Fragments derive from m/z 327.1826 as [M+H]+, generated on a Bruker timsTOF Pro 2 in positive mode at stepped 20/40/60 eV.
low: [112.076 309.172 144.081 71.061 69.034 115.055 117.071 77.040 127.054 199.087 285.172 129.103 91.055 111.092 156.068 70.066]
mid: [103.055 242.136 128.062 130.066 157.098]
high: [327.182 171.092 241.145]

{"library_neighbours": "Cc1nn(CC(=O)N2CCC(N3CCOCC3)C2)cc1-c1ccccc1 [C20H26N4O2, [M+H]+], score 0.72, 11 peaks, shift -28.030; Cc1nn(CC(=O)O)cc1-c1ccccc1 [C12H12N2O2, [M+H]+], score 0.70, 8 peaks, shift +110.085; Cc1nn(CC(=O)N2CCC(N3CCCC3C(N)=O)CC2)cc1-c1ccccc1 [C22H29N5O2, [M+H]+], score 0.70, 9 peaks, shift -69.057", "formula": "C18H22N4O2", "fragments": "309.172 C18H21N4O+, 241.145 C14H17N4+, 171.092 C11H11N2+, 157.098 C7H13N2O2+, 112.076 C6H10NO+", "diagnostic_ions": "77.040 = phenyl", "smiles": "Cc1nn(CC(=O)N2CCNC(=O)CC2C)cc1-c1ccccc1"}
